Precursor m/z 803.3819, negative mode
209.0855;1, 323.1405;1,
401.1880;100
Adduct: [2M-H]-
Formula: C25H26N2O3
Smiles: Cc1ccc(C(=O)NCc2ccc(OC(C)C)cc2)cc1NC(=O)c1ccccc1
Instrument: Bruker timsTOF Pro 2
Collision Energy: stepped 20/40/60 eV
Ccs: 271.8
